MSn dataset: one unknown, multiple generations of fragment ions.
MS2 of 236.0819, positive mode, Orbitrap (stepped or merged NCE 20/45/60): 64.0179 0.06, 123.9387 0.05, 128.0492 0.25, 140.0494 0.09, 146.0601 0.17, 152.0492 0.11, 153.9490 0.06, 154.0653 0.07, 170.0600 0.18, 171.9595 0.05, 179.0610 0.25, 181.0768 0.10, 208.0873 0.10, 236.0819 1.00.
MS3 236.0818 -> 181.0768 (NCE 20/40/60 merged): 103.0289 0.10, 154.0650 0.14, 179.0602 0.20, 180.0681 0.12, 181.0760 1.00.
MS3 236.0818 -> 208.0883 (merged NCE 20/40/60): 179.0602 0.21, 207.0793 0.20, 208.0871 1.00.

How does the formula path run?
C14H10N3O+ -(C2HNO)-> C12H9N2+
C14H10N3O+ -(CO)-> C13H10N3+
{"adduct": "[M+H-H2O]+", "formula": "C14H11N3O2", "smiles": "Cn1nc(C(=O)O)c2c(-c3ccccc3)ccnc21"}
